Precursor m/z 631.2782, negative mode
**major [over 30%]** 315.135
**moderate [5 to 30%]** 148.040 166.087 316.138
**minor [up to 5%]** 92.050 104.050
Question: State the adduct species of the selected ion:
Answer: [2M-H]-
Question: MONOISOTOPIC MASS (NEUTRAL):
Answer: 316.1423
Question: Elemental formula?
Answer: C17H20N2O4
Question: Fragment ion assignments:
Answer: 315.135 C17H19N2O4-; 166.087 C9H12NO2-; 148.040 C8H6NO2-; 104.050 C7H6N-
Question: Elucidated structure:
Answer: O=C(O)C(Cc1ccncc1)NC(=O)C12CC1COC21CCC1
Question: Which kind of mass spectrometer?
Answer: Bruker timsTOF Pro 2
Question: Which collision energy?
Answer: stepped 20/40/60 eV
Question: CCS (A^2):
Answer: 256.3
